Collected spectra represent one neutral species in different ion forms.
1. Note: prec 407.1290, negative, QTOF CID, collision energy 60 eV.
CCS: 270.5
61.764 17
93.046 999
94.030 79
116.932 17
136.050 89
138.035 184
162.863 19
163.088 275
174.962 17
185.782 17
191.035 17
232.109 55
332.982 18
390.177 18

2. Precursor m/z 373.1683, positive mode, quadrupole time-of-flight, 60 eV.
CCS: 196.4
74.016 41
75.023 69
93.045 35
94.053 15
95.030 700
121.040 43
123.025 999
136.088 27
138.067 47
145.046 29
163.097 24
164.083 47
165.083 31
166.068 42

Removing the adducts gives 372.1596 from 407.1290 as [M+Cl]-, 372.1610 from 373.1683 as [M+H]+.
Q: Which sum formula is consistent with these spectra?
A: C19H21FN4O3
Q: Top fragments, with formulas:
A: from the [M+Cl]- precursor, 232.109 C12H14N3O2-, 136.050 C6H6N3O-, 93.046 C5H5N2-
Q: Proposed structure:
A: CC(C)C(=O)Nc1cc(C(=O)NCCNC(=O)c2ccc(F)cc2)ccn1
